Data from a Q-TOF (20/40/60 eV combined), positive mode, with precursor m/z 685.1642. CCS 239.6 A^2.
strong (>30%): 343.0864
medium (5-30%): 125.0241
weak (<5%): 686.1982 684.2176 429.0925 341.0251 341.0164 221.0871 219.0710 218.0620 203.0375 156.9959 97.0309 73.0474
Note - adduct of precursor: [2M+H]+. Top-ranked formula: C16H14N4O3S. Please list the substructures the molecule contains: thioether, pyridine. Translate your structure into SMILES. C=CCn1c(SCc2cc(=O)c(O)co2)nnc1-c1ccncc1.
